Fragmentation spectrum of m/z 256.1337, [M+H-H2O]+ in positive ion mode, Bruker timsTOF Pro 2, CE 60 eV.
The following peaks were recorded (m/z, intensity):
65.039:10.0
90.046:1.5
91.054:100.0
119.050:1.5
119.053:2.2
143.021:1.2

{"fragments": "91.054 C7H7+, 65.039 C5H5+", "formula": "C16H19NO3", "groups": "carboxylic acid; amide; benzene ring; piperidine", "smiles": "Cc1ccccc1C(=O)N1CCC2(CC1)CC2C(=O)O"}
